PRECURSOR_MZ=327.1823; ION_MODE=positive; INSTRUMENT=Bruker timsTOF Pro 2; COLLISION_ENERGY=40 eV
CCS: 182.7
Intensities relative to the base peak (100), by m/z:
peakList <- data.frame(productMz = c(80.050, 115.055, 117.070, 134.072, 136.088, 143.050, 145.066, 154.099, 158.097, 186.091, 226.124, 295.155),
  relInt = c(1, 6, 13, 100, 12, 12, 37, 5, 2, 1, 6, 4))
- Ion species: [M+H]+
- Which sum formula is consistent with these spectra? C18H22N4O2
- Determine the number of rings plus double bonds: 10
- Which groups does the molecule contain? amide, methoxy, benzene ring
- Proposed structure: COCc1nc2n(n1)CC(NC(=O)c1cccc3c1CCC3)CC2
- What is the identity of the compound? N-[2-(methoxymethyl)-5H,6H,7H,8H-[1,2,4]triazolo[1,5-a]pyridin-6-yl]-2,3-dihydro-1H-indene-4-carboxamide
